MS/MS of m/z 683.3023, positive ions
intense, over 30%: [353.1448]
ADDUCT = [2M+Na]+
FORMULA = C16H21F3N2O2
FRAGMENTS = 353.1448 C16H21F3N2NaO2+
INSTRUMENT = Bruker timsTOF Pro 2
COLLISION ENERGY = 40 eV
CCS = 246.2
